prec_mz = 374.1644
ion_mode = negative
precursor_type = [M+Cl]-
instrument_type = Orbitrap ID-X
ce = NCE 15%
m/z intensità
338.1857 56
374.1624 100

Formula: C20H25N3O2
Fragments: 338.1857 C20H24N3O2-
